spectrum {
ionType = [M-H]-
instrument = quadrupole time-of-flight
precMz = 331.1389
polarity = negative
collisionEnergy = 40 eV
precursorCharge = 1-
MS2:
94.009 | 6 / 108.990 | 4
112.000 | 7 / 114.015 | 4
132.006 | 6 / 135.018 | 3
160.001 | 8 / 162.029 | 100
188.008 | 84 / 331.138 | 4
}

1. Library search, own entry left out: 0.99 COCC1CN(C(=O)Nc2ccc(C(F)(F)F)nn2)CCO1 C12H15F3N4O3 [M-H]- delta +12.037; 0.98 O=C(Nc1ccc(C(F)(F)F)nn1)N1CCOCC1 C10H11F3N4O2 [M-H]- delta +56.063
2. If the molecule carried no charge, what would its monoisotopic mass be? 332.1460
3. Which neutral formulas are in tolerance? C14H19F3N4O2 (+0.5 ppm), C16H28O3S2 (-5.5 ppm), C16H22F2O5 (+8.0 ppm); 51 CHNOPSFCl formulas within 10 ppm
4. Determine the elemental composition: C14H19F3N4O2
5. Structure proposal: CC(C)CC1COCCN1C(=O)Nc1ccc(C(F)(F)F)nn1
